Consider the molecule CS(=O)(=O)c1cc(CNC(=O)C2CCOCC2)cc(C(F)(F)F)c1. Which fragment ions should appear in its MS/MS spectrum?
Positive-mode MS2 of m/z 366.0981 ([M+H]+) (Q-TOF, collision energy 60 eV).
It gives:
67.0552;13.5
85.0658;13.9
127.0361;9.0
146.0341;7.4
157.0266;12.9
158.0344;100.0
175.0376;11.2
237.0201;86.0
CCS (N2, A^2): 182.7
